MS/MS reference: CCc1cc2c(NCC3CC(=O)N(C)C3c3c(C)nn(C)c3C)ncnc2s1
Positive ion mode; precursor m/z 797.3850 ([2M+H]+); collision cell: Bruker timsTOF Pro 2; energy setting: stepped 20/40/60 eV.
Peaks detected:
110.0605 30
192.0593 8
208.1449 19
220.1437 8
289.1120 24
399.1961 100
